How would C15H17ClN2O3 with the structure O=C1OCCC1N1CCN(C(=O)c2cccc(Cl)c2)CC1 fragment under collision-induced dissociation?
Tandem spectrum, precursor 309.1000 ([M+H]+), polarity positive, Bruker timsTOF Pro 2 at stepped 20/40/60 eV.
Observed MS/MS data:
309.100:41, 266.059:5, 169.098:5, 153.103:6, 138.995:100, 125.108:2, 111.000:63, 75.023:5
CCS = 173.3
